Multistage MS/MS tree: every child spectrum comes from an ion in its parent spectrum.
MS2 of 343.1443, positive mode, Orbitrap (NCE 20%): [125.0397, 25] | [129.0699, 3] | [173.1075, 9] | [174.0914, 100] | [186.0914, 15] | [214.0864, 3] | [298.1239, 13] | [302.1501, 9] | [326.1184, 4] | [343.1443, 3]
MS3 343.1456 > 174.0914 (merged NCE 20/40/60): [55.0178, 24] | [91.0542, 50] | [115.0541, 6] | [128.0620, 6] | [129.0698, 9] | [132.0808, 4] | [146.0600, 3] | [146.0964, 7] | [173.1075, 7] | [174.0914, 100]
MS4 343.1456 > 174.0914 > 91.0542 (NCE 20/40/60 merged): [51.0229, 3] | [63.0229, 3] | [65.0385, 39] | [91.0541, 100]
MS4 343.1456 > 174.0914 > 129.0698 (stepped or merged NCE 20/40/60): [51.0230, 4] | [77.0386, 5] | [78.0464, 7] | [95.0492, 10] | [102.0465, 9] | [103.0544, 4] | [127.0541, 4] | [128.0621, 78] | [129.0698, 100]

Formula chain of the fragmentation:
C19H20FN2O3+ -(C8H8FNO2)-> C11H12NO+ -(C4H5NO)-> C7H7+
C19H20FN2O3+ -(C8H8FNO2)-> C11H12NO+ -(CH3NO)-> C10H9+
Question: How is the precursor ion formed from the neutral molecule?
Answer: [M+H]+
Question: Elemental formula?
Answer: C19H19FN2O3
Question: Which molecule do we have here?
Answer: rac-2-(4-fluorophenoxy)-N-[(2R,3S)-6-oxo-2-phenylpiperidin-3-yl]acetamide
Question: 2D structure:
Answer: O=C(COc1ccc(F)cc1)NC1CCC(=O)NC1c1ccccc1
